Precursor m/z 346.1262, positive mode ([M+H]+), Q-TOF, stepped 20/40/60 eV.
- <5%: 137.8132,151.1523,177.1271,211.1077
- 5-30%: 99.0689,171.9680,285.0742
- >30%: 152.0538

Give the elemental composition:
C14H23N3O3S2
Ion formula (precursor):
C14H24N3O3S2+
Propose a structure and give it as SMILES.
Cc1nc2c(s1)C(N(C)S(=O)(=O)C(C)C(=O)N(C)C)CCC2
